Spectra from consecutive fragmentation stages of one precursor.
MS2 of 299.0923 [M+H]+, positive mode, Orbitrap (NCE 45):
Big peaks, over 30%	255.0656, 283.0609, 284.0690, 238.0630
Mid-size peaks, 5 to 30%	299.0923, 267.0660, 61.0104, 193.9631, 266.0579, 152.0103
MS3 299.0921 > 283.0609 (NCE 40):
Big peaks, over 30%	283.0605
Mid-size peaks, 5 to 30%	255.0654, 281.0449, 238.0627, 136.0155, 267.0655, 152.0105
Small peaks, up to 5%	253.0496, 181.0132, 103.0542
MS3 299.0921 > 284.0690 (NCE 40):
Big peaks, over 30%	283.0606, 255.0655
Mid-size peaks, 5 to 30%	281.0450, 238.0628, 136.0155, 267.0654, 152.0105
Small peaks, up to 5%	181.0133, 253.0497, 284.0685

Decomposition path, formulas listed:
C17H15O5+ -(CH4)-> C16H11O5+
C17H15O5+ -(CH3)-> C16H12O5+
Question: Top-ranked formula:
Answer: C17H14O5
Question: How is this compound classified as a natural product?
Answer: Shikimates and Phenylpropanoids / Flavonoids
Question: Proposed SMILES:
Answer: COc1cc(O)c2c(=O)cc(-c3ccccc3)oc2c1OC
Question: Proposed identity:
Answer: Moslosooflavone
Question: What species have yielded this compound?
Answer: Andrographis paniculata, Uvaria rufa, Mosla soochowensis and 5 more
